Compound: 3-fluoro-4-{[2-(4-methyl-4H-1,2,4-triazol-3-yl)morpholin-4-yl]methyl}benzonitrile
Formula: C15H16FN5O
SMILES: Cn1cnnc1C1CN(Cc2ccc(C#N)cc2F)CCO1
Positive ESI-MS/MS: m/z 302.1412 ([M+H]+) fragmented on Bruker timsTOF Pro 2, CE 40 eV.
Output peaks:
strong (>30%): 134.0406
medium (5-30%): 205.0778 84.0558 219.0934
weak (<5%): 110.0716 107.0295 137.0829
CCS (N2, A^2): 169.8
